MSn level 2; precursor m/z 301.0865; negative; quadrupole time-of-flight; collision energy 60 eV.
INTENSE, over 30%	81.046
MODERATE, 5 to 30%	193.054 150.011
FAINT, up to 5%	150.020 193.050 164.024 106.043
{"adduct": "[M-H]-", "formula": "C15H15ClN4O", "smiles": "Cc1[nH]ncc1C(=O)NCCc1c[nH]c2ccc(Cl)cc12"}
